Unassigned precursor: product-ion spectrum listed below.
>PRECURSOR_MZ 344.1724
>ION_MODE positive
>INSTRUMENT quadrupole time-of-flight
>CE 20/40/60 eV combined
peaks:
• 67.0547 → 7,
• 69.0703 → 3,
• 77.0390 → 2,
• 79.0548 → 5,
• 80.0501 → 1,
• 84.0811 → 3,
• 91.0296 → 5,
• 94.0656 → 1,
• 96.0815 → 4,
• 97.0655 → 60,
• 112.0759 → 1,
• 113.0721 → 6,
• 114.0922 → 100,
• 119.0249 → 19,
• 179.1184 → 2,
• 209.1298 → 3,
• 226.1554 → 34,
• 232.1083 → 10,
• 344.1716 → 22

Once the [M+H]+ adduct is accounted for, M = 344.1724 - 1.0073 = 343.1651 Da.
42 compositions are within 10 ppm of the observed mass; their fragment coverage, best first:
C17H21N5O3 +2.0 ppm, 100%
C12H22ClN9O +4.5 ppm, 100%
C11H22N9O2P +5.0 ppm, 100%
C12H19F2N9O -8.6 ppm, 100%
Tie-break: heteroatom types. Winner C17H21N5O3 (+2.0 ppm, RDBE 10); runner-up C12H22ClN9O needs more element kinds.
Fragment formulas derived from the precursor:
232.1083 C12H14N3O2+, loss of C5H8N2O
226.1554 C11H20N3O2+, loss of C6H2N2O
119.0249 C6H3N2O+, loss of C11H19N3O2
114.0922 C6H12NO+, loss of C11H10N4O2
97.0655 C6H9O+, loss of C11H13N5O2
Candidate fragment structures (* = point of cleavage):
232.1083 *C(NC(=O)c1cc(C#N)c[nH]1)C1CCOCC1
226.1554 *NC(c1nc(C(C)C)no1)C1CCOCC1
119.0249 *C(=O)c1cc(C#N)c[nH]1
114.0922 *NC(*)C1CCOCC1
The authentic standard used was 4-cyano-N-[(oxan-4-yl)[3-(propan-2-yl)-1,2,4-oxadiazol-5-yl]methyl]-1H-pyrrole-2-carboxamide, C17H21N5O3, SMILES CC(C)c1noc(C(NC(=O)c2cc(C#N)c[nH]2)C2CCOCC2)n1.
